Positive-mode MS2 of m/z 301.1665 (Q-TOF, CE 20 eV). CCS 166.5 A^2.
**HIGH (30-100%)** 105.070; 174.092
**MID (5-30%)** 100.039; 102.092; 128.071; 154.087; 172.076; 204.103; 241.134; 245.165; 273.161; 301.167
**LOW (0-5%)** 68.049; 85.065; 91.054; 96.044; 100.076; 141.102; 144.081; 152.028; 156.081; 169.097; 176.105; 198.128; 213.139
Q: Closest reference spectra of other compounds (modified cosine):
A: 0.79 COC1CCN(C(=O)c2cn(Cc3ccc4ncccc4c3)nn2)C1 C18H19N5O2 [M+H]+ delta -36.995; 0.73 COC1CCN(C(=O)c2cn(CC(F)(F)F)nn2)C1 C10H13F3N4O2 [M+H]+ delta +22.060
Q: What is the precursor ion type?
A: [M+H]+
Q: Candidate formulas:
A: C16H20N4O2 (+2.0 ppm), C12H25FO7 (+2.6 ppm), C10H22F2N4O4 (-5.6 ppm), C15H24O6 (+6.4 ppm), C10H25ClN4O4 (+9.3 ppm); 25 CHNOPSFCl formulas within 10 ppm
Q: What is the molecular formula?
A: C16H20N4O2
Q: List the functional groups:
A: amide; methoxy; benzene ring; pyrrolidine
Q: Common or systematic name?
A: 4-(3-methoxypyrrolidine-1-carbonyl)-1-(2-phenylethyl)-1H-1,2,3-triazole
Q: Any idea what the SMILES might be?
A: COC1CCN(C(=O)c2cn(CCc3ccccc3)nn2)C1
